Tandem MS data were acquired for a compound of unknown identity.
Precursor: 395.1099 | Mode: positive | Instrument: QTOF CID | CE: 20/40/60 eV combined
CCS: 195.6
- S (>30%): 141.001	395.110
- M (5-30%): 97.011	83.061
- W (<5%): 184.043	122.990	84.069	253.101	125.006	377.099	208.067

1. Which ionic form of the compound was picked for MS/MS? [M+H]+
2. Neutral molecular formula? C18H22N2O4S2
3. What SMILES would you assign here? Cc1ccc(S(=O)(=O)N2CCN(Cc3csc(C(=O)O)c3)CC2)cc1C
4. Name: 4-{[4-(3,4-dimethylbenzenesulfonyl)piperazin-1-yl]methyl}thiophene-2-carboxylic acid
